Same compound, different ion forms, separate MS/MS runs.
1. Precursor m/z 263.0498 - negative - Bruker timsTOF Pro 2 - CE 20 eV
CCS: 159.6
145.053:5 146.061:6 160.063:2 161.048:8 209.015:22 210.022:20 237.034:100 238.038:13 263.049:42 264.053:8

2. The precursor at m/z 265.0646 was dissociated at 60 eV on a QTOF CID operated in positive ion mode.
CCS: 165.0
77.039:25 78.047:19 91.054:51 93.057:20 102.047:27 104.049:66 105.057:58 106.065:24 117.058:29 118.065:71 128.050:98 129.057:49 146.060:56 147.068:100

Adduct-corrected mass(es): 264.0571 from 263.0498 as [M-H]-; 264.0573 from 265.0646 as [M+H]+.
1. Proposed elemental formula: C12H12N2O3S
2. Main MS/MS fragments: from the [M+H]+ precursor, 147.068 C9H9NO+; 128.050 C9H6N+; 118.065 C8H8N+; 105.057 C7H7N+; 104.049 C7H6N+
3. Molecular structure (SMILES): C#CCNS(=O)(=O)c1ccc2c(c1)CCC(=O)N2
